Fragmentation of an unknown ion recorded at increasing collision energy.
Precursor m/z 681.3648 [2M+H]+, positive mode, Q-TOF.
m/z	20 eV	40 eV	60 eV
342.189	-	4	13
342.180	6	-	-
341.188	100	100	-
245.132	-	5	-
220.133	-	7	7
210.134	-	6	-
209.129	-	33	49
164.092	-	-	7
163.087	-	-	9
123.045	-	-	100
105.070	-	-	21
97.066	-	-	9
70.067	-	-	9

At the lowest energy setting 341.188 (C20H25N2O3+) is the base peak; at the highest, 123.045 (C7H7O2+) is.
Which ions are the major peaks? 341.188 C20H25N2O3+; 209.129 C11H17N2O2+; 123.045 C7H7O2+; 105.070 C8H9+
Which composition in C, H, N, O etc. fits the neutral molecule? C20H24N2O3
Substance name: 3,5-dimethyl-N-[1-(3-phenylpropanoyl)pyrrolidin-3-yl]furan-2-carboxamide
Structure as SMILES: C1(NC(=O)c2oc(C)cc2C)CCN(C(=O)CCc2ccccc2)C1
